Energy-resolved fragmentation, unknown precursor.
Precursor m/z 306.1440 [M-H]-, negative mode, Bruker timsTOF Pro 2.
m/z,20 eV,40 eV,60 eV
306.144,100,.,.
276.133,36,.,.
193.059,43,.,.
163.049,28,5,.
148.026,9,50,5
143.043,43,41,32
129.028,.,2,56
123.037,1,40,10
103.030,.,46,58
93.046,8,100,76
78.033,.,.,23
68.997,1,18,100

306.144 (C13H19F3N3O2-) rules the low-energy spectrum, and 68.997 (CF3-) rules the high-energy one.
So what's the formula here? C13H20F3N3O2. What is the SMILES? CCC(C)(C)NC(=O)Cn1cc(CCO)c(C(F)(F)F)n1.
